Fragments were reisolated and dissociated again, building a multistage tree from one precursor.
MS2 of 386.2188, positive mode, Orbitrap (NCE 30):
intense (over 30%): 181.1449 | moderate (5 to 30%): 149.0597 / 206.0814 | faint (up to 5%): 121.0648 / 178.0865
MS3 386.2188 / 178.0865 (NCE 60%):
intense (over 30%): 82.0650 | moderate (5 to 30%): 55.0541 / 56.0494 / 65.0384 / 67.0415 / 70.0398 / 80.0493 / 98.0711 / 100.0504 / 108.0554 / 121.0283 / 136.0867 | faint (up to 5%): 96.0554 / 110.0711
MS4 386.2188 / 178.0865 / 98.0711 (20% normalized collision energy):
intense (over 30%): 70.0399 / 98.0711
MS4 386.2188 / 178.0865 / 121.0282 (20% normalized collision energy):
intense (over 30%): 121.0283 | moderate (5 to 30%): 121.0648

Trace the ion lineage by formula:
C20H28N5O3+, minus C10H16N4O gives C10H12NO2+, minus C3H7N gives C7H5O2+
Q: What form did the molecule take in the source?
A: [M+H]+
Q: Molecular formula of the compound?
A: C20H27N5O3
Q: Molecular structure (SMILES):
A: CCOc1ccccc1C(=O)NCC(=O)N1CCC(c2nncn2CC)CC1
